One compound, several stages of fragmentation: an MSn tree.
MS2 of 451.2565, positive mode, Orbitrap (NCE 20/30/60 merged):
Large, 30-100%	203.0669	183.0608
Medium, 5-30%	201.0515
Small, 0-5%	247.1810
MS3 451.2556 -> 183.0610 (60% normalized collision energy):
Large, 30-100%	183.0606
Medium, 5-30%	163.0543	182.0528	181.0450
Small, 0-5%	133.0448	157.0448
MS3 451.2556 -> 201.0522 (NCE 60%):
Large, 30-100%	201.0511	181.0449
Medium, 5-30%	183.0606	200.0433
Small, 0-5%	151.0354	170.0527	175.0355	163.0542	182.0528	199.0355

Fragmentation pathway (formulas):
C28H33F2N2O+ -(C15H25FN2O)-> C13H8F+
C28H33F2N2O+ -(C15H26N2O)-> C13H7F2+
ADDUCT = [M+H]+
FORMULA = C28H32F2N2O
CLASS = Diphenylmethanes
SMILES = O(CCN1CCN(CCCc2ccccc2)CC1)C(c1ccc(F)cc1)c1ccc(F)cc1
NAME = Vanoxerine
